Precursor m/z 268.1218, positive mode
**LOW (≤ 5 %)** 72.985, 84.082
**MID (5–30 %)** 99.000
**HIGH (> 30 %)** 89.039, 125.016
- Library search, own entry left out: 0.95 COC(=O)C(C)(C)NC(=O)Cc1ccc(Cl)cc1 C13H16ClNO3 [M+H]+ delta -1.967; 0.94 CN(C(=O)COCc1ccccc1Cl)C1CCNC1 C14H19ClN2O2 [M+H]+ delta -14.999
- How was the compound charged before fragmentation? [M+H]+
- Anyone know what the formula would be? C13H18ClN3O
- Are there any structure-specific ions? 125.016 = chlorobenzyl; 84.082 = tetrahydropyridinium (piperidine type)
- Give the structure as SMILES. NC(=O)N1CCC(NCc2ccccc2Cl)CC1
- Which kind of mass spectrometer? Bruker timsTOF Pro 2
- Energy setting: 60 eV
- Collision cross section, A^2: 157.3
